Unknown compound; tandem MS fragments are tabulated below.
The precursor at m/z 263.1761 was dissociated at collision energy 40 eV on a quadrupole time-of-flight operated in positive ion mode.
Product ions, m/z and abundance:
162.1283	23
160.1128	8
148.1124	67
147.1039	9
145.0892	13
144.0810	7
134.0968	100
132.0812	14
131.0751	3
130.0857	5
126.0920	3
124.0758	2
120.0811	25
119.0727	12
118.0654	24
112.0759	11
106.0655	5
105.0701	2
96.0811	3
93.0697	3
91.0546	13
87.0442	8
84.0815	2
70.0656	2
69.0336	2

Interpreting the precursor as [M+H]+ gives M = 263.1761 - 1.0073, i.e. 262.1688 Da.
A 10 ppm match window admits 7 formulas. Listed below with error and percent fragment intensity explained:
C8H22N8S 0.0 ppm, 3%
C12H23FN2O3 -1.7 ppm, 9%
C15H22N2O2 +2.7 ppm, 98%
C13H27O3P -3.7 ppm, 3%
C8H19FN8O +8.5 ppm, 79%
Result: C15H22N2O2 explains the most MS/MS signal at +2.7 ppm, RDBE 6.
Assigned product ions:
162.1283 C11H16N+, loss of C4H7NO2
148.1124 C10H14N+, loss of C5H9NO2
145.0892 C10H11N+, loss of C5H12NO2
134.0968 C9H12N+, loss of C6H11NO2
132.0812 C9H10N+, loss of C6H13NO2
120.0811 C8H10N+, loss of C7H13NO2
118.0654 C8H8N+, loss of C7H15NO2
Parts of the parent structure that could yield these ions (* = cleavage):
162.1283 *Cc1ccccc1N(C)CC(*)C
148.1124 *c1ccccc1N(C)CC(*)C
145.0892 *c1ccccc1N(C)CC(*)C
134.0968 *Cc1ccccc1N(C)C*
Our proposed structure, CC1CN(C)c2ccccc2CN1CCCC(=O)O, matches the formula C15H22N2O2.
